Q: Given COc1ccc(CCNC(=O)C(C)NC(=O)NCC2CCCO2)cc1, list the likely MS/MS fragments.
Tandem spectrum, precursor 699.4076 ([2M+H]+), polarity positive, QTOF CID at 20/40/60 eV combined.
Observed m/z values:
85.067 [5%], 136.088 [7%] C7H10N3+, 152.108 [12%] C9H14NO+, 171.116 [7%], 199.108 [43%] C9H15N2O3+, 223.145 [100%] C12H19N2O2+, 224.139 [6%] C11H18N3O2+, 240.081 [5%], 350.209 [93%] C18H28N3O4+
Ion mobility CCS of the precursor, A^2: 249.4
